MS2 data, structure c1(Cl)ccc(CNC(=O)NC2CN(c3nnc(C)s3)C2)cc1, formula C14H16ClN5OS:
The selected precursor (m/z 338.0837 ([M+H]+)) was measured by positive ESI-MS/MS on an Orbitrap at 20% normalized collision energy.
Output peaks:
**+++ (>30%)** 171.0699 [C6H11N4S+], 197.0491 [C7H9N4OS+], 338.0834 [C14H17ClN5OS+]
**++ (5-30%)** 154.0432 [C6H8N3S+]
**+ (<5%)** 125.0152 [C7H6Cl+]
